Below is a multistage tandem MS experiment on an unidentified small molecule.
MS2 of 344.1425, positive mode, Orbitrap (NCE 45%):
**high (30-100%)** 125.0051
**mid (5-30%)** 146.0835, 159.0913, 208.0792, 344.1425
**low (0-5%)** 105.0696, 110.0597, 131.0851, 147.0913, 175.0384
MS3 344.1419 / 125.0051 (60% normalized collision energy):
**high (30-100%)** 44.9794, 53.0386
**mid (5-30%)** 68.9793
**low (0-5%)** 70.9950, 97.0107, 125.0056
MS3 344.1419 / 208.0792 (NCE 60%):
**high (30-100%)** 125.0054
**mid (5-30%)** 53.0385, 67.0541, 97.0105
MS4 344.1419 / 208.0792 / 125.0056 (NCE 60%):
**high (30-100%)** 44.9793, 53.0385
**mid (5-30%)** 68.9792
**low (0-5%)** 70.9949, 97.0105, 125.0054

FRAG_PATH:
C18H22N3O2S+, minus C12H17N3O gives C6H5OS+
C18H22N3O2S+, minus C7H8N2O gives C11H14NOS+, minus C5H9N gives C6H5OS+
1. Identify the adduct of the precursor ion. [M+H]+
2. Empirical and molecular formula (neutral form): C18H21N3O2S
3. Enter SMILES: Cc1csc(C(=O)N2CCC(COc3ccc(C4CC4)nn3)C2)c1
